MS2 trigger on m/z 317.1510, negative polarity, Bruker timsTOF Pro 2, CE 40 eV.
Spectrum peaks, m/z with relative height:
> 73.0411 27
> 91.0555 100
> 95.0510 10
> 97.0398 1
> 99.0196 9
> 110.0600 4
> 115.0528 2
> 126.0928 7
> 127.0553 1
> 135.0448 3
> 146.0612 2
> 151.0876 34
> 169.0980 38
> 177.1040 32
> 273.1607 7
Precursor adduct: [M-H]-
Neutral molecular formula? C17H22N2O4
Which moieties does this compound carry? carboxylic acid, amide, lactam, benzene ring
Top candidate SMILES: c1cc(CCNC(=O)CN2CCCCCC2=O)cc(C(=O)O)c1
